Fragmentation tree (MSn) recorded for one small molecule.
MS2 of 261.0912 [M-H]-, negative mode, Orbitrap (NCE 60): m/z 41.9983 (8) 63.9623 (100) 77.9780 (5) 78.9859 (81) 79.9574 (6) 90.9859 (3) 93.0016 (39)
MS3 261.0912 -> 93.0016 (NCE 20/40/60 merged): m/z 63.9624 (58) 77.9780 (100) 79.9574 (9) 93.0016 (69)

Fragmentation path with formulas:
C10H17N2O4S- -(C8H12N2O2)-> C2H5O2S-
FORMULA	C10H18N2O4S
SMILES	O=C(NC1CCCS(=O)(=O)C1)N1CCOCC1
